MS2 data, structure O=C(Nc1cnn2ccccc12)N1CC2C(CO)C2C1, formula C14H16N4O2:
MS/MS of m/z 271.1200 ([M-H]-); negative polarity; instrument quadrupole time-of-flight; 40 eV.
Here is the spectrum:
-----
158.0358 100 = C8H4N3O-
103.0299 75 = C6H3N2-
94.0660 32 = C6H8N-
92.0516 16 = C6H6N-
110.0613 6 = C6H8NO-
105.0457 6 = C6H5N2-
157.0263 6 = C8H3N3O-
108.0447 5 = C6H6NO-
80.0505 4 = C5H6N-
131.0246 4
81.0348 3 = C5H5O-
132.0566 3 = C7H6N3-
185.0436 3
-----
